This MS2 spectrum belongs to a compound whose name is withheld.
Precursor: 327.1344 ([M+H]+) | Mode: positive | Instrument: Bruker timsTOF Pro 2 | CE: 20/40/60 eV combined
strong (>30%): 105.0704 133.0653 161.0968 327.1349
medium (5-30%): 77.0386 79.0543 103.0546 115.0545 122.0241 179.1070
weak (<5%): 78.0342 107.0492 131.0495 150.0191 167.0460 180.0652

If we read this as [M+H]+, the neutral should be 327.1344 - 1.0073 = 326.1271 Da.
Even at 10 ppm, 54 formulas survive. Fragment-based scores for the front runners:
C11H18N8O2S -0.7 ppm, 99%
C18H18N2O4 +1.4 ppm, 99%
C13H19ClN6O2 +4.1 ppm, 100%
C12H19N6O3P +4.6 ppm, 100%
C11H15FN8O3 +6.2 ppm, 100%
Equal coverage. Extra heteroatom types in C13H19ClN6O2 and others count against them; C18H18N2O4 stands (+1.4 ppm, RDBE 11).
The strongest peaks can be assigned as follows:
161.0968 C11H13O+, loss of C7H6N2O3
133.0653 C9H9O+, loss of C9H10N2O3
131.0495 C9H7O+, loss of C9H12N2O3
122.0241 C6H4NO2+, loss of C12H15NO2
115.0545 C9H7+, loss of C9H12N2O4
105.0704 C8H9+, loss of C10H10N2O4
103.0546 C8H7+, loss of C10H12N2O4
79.0543 C6H7+, loss of C12H12N2O4
77.0386 C6H5+, loss of C12H14N2O4; phenyl
Bond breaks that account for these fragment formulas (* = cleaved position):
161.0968 *C1(c2ccc(OCC)cc2)CC1
133.0653 *Oc1ccc(C2(*)CC2)cc1
131.0495 *Oc1ccc(C2(*)CC2)cc1
122.0241 *c1ccc(C(=O)O)cn1
Annotation: CCOc1ccc(C2(NC(=O)c3ccc(C(=O)O)cn3)CC2)cc1, C18H18N2O4
Caveat: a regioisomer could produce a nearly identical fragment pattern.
